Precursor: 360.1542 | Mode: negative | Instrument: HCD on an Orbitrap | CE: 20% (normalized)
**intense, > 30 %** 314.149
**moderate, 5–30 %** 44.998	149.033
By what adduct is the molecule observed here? [M+HCOO]-
Neutral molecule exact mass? 315.1558
Anyone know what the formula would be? C15H20F3N3O
Which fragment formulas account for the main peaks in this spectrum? 314.149 C15H19F3N3O-, 149.033 C5H4F3N2-
SMILES: CC(NC(=O)c1cc(C(F)(F)F)nn1C)C1CC2CCC1C2
